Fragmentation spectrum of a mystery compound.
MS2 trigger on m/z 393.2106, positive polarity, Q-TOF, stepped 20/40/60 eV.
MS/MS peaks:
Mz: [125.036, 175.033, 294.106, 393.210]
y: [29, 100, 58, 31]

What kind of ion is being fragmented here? [M+H]+. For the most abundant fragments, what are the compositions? 294.106 C14H14F2N3O2+; 175.033 C6H5F2N2O2+; 125.036 C5H5N2O2+. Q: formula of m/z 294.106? C14H14F2N3O2+. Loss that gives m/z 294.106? C6H13N. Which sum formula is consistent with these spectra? C20H26F2N4O2. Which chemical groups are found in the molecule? amide; tertiary amine; benzene ring; piperidine; pyrazole. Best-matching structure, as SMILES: CC1CCN(C(CNC(=O)c2cc(OC(F)F)n(C)n2)c2ccccc2)CC1. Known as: 5-(difluoromethoxy)-1-methyl-N-[2-(4-methylpiperidin-1-yl)-2-phenylethyl]-1H-pyrazole-3-carboxamide.
